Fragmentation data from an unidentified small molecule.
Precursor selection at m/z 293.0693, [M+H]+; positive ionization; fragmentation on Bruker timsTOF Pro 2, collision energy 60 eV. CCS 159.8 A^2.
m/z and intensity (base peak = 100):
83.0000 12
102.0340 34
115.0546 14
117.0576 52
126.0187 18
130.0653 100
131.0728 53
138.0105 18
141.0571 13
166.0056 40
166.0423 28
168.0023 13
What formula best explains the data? C14H13ClN2O3. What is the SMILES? C1CCN(C(=O)c2cc(OC)no2)c2c(Cl)cccc21.
